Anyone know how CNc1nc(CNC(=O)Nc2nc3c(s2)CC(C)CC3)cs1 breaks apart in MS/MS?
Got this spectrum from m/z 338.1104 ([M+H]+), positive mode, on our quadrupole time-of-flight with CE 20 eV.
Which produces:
338.106 = 52
197.059 = 39
195.060 = 1000 C9H11N2OS+
170.043 = 23
170.039 = 39 C6H8N3OS+
169.080 = 65 C8H13N2S+
144.059 = 902 C5H10N3S+
129.029 = 24
129.026 = 22
127.033 = 468 C5H7N2S+
CCS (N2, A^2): 183.1
